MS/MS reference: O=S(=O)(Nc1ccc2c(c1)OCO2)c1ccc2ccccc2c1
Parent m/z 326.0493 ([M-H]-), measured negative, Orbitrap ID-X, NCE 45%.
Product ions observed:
      Peak m/z    Rel. Int. %
=============================
       107.037              4
       108.045              6
       143.050             11
       191.016            100
       232.076              6
       233.083              6
       234.091             29
       297.045              6
       298.053             23
       326.048              4
